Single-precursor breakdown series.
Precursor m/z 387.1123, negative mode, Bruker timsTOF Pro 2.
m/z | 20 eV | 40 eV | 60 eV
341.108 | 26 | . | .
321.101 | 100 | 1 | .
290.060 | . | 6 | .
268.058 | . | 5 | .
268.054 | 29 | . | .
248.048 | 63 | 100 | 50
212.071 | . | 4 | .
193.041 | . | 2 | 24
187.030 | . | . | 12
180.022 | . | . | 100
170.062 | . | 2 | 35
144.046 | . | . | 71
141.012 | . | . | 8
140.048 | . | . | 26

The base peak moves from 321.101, C16H18ClN2O3-, at the lowest energy to 180.022, C9H7ClNO-, at the highest.
Question: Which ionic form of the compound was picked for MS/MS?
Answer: [M+HCOO]-
Question: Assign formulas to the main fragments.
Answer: 341.108 C16H19ClFN2O3-; 321.101 C16H18ClN2O3-; 248.048 C13H11ClNO2-; 180.022 C9H7ClNO-
Question: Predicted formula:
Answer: C16H20ClFN2O3
Question: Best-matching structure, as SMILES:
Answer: CNC(=O)CC1(O)CCCN(C(=O)c2ccc(C)c(Cl)c2F)C1
